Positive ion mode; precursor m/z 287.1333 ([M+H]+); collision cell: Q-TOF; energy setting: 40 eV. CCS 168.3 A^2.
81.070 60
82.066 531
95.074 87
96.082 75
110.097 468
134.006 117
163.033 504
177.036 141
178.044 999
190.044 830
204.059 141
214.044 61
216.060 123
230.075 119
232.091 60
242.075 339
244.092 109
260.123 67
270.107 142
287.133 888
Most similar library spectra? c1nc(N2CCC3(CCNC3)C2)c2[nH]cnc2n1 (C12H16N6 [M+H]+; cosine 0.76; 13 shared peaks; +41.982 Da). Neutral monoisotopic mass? 286.1252. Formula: C15H18N4S. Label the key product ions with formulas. 190.044 C9H8N3S+, 178.044 C8H8N3S+, 82.066 C5H8N+. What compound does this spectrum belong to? N-[6-(thiophen-2-yl)pyrimidin-4-yl]-1-azabicyclo[2.2.2]octan-3-amine. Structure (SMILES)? C1CC2CCN1CC2Nc1cc(-c2cccs2)ncn1.
